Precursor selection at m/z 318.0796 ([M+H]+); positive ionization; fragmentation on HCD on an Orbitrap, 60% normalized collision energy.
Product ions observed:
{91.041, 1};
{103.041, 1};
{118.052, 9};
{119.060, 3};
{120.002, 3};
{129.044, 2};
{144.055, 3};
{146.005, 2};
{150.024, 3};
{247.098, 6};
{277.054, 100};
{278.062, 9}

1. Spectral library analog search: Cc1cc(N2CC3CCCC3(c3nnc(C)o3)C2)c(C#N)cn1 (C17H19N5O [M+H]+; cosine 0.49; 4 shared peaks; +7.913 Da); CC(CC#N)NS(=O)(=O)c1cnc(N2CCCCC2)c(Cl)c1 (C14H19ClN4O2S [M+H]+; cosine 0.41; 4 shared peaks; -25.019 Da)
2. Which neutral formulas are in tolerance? C9H15N7O2S2 (-1.7 ppm), C17H8FN5O (+3.3 ppm), C8H15Cl2F2N7 (-3.4 ppm), C17H11N5S (-3.8 ppm); 31 CHNOPSFCl formulas within 5 ppm
3. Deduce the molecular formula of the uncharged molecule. C17H11N5S
4. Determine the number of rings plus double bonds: 15
5. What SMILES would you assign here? N#CCSc1nc2ccccc2c2nc(-c3ccccc3)nn12
